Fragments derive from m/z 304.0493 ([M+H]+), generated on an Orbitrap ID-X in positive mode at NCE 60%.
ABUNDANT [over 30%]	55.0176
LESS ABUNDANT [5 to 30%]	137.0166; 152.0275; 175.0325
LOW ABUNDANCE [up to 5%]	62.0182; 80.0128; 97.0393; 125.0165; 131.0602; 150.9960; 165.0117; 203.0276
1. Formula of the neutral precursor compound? C12H9N5O3S
2. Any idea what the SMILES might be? NC(=O)c1ccc(=O)n(Cc2cc(=O)n3ccsc3n2)n1
